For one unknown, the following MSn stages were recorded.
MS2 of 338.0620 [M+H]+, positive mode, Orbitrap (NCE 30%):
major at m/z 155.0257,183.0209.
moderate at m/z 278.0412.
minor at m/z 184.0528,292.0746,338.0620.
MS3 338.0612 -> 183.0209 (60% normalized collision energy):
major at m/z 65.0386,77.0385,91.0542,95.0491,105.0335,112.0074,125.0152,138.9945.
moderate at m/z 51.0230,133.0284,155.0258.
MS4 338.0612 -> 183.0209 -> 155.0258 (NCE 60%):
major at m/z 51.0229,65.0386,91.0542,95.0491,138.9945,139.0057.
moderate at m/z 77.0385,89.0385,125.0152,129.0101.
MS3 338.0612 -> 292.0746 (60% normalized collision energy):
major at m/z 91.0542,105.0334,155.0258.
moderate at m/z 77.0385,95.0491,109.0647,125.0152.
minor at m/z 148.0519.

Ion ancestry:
C16H17ClNO3S+ -(C7H9NOS)-> C9H8ClO2+ -(CO)-> C8H8ClO+
C16H17ClNO3S+ -(CH2S)-> C15H15ClNO3+
Q: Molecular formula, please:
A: C16H16ClNO3S
Q: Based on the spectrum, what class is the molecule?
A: Amino acids, peptides, and analogues
Q: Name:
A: clopidogrel thiolactone
Q: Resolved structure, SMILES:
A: C12=CC(=O)SC1CCN(C(C(=O)OC)c1ccccc1Cl)C2
